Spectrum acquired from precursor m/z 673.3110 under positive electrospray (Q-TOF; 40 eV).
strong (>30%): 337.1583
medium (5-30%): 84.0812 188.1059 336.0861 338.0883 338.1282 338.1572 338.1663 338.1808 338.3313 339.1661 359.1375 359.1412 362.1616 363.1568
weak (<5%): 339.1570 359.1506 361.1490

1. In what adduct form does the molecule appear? [2M+H]+
2. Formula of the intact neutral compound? C17H24N2O3S
3. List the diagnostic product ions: 84.0812 = tetrahydropyridinium (piperidine type)
4. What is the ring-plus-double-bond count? 7
5. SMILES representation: O=C(Nc1cccc(S(=O)(=O)N2CCCCC2)c1)C1CCCC1
